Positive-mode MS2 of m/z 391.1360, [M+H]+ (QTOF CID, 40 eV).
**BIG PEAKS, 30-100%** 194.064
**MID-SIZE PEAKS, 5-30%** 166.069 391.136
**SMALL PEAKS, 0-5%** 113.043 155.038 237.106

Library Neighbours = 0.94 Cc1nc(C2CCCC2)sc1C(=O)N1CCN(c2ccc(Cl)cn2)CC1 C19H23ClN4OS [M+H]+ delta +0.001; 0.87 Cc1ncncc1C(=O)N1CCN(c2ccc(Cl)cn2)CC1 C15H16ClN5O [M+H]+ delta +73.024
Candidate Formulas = C19H23ClN4OS (+1.6 ppm), C19H25F3OS2 (-3.0 ppm), C21H24Cl2N2O (+5.5 ppm), C17H16F2N6O3 (+9.0 ppm); 149 CHNOPSFCl formulas within 10 ppm
Formula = C19H23ClN4OS
Fragments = 237.106 C12H17N2OS+, 194.064 C10H12NOS+, 166.069 C9H12NS+
Groups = amide, pyridine, piperazine, thiazole, aryl chloride
Smiles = Cc1nc(C2CCCC2)sc1C(=O)N1CCN(c2ncccc2Cl)CC1
Name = 1-(3-chloropyridin-2-yl)-4-(2-cyclopentyl-4-methyl-1,3-thiazole-5-carbonyl)piperazine
